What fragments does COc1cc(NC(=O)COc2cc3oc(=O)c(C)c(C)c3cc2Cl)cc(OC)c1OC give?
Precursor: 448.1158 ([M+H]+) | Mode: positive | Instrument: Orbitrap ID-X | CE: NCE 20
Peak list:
225.100 100 C11H15NO4+
448.116 35 C22H23ClNO7+
196.097 18 C10H14NO3+
193.073 17 C10H11NO3+
210.076 16 C10H12NO4+
224.092 16 C11H14NO4+
239.047 12 C12H12ClO3+
183.089 5 C9H13NO3+
